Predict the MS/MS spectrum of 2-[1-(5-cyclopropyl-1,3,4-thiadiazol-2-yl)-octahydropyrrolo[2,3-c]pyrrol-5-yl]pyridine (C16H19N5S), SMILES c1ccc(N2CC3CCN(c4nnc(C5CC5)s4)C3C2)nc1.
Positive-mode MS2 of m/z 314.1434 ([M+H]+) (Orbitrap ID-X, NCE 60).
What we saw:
strong, over 30%: 107.0600 [C6H7N2+] 125.0165 [C5H5N2S+] 145.0757 [C9H9N2+] 173.1072 [C11H13N2+] 220.0904 [C11H14N3S+]
medium, 5 to 30%: 79.0539 [C6H7+] 95.0600 [C5H7N2+] 154.0430 [C6H8N3S+]
